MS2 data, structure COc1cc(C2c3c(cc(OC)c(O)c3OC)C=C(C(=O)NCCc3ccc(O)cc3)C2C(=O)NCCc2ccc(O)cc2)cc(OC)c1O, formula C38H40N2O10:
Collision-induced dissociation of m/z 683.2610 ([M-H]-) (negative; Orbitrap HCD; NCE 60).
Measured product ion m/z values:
- 174.0321: 36
- 175.0400: 14
- 189.0553: 100
- 230.0449: 86
- 244.0604: 16
- 308.0910: 51
- 312.0623: 19
- 326.0779: 17
- 327.0854: 14
- 336.0861: 35
- 337.0934: 95
- 352.1165: 21
